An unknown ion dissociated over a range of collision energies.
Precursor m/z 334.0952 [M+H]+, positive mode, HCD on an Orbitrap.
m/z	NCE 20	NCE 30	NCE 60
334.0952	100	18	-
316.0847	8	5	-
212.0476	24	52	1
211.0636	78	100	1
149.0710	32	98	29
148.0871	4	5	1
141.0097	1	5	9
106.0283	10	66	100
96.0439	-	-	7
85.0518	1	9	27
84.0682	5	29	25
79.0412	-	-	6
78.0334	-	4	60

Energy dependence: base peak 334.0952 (C16H17ClN3O3+) at low CE -> 106.0283 (C6H4NO+) at high CE.
Give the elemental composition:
C16H16ClN3O3
Deduced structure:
O=C(COc1ccccc1Cl)NCCNC(=O)c1cccnc1
Identify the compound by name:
N-{2-[2-(2-Chloro-phenoxy)-acetylamino]-ethyl}-nicotinamide
